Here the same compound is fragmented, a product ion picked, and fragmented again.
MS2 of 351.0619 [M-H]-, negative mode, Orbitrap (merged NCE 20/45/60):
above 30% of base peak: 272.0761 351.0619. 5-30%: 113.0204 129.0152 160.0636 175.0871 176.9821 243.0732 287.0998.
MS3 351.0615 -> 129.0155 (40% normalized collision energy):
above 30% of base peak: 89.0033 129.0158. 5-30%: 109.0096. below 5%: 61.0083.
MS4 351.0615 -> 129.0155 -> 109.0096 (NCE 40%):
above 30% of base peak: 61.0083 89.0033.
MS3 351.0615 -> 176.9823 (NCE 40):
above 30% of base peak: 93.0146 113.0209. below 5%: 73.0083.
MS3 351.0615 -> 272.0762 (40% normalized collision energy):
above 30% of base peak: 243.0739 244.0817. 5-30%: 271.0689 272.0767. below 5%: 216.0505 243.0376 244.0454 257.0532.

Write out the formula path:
C16H13F2N2O3S- -(C10H10N2O)-> C6H3F2O2S-
Question: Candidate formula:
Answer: C16H14F2N2O3S
Question: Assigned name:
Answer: 3,5-difluoro-N-(1-methyl-2-oxo-1,2,3,4-tetrahydroquinolin-6-yl)benzene-1-sulfonamide
Question: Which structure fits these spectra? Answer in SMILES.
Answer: CN1C(=O)CCc2cc(NS(=O)(=O)c3cc(F)cc(F)c3)ccc21
